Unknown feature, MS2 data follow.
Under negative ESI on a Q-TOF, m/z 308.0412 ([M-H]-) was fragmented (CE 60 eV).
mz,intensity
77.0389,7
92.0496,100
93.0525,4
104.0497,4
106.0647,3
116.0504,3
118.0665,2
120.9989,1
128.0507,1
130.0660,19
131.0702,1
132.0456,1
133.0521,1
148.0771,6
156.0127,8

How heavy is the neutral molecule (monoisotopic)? 309.0482
Precursor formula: C11H12F2NO5S-
Annotate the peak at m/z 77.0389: C6H5-
What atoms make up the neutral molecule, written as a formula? C11H13F2NO5S
Key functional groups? carboxylic acid; alcohol; aniline nitrogen; benzene ring
Proposed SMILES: CC(O)(CNc1ccccc1S(=O)(=O)C(F)F)C(=O)O
